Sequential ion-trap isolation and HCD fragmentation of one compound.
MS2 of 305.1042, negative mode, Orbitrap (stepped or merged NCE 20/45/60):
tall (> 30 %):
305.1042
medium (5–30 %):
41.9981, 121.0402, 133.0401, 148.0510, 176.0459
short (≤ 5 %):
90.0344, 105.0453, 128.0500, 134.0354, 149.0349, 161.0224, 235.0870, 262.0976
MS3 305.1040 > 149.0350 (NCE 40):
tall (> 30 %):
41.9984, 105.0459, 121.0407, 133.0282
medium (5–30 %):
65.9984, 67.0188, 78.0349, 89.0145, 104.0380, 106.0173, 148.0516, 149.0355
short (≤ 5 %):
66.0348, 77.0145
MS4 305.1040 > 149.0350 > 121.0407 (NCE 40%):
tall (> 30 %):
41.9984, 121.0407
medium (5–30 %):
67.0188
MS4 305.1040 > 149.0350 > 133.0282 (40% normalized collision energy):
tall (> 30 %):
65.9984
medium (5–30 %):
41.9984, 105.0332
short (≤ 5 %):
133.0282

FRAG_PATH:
C17H13N4O2- -(C10H8N2)-> C7H5N2O2- -(CO)-> C6H5N2O-
adduct: [M-H]-
formula: C17H14N4O2
smiles: O=C(c1cncc2ccccc12)N1CCc2c(nc[nH]c2=O)C1
